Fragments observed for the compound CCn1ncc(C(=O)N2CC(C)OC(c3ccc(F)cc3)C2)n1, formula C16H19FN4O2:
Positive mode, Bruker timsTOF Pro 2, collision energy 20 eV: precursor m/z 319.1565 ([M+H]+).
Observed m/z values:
178.104/100 <C11H13FN+> | 319.158/76 <C16H20FN4O2+> | 124.052/55 | 301.147/36 <C16H18FN4O+> | 181.109/22 | 218.110/21 | 182.097/9 | 123.061/6 <C8H8F+> | 275.167/5 <C15H20FN4+> | 86.061/5 <C4H8NO+> | 190.079/3 | 161.078/3 <C11H10F+> | 96.020/2 | 136.056/2 <C8H7FN+>
Ion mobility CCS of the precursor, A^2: 176.8
